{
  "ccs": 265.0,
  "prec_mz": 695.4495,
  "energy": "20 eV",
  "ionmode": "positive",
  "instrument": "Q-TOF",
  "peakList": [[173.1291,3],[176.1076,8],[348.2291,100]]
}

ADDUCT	[2M+H]+
NEUTRAL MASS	347.2209
FORMULA	C19H29N3O3
PRECURSOR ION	C38H59N6O6+
RDBE	7
SMILES	CCOC1CCN(C(=O)NC(C)c2ccc(NC(=O)CC)cc2)CC1
NAME	4-ethoxy-N-[1-(4-propanamidophenyl)ethyl]piperidine-1-carboxamide
